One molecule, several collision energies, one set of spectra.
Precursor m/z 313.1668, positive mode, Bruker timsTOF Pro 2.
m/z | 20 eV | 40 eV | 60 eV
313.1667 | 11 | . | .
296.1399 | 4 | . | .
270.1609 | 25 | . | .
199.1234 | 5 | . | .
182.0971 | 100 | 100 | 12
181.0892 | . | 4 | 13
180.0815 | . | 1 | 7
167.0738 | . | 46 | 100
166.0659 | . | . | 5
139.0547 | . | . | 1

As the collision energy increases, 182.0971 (C13H12N+) gives way to 167.0738 (C12H9N+) as the dominant ion.
What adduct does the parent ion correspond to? [M+H]+. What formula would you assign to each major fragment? 270.1609 C16H20N3O+, 182.0971 C13H12N+, 181.0892 C13H11N+, 167.0738 C12H9N+. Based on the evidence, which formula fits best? C17H20N4O2. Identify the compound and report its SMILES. Cc1cccc(C(NC(=O)C(C)NC(N)=O)c2ccccn2)c1.
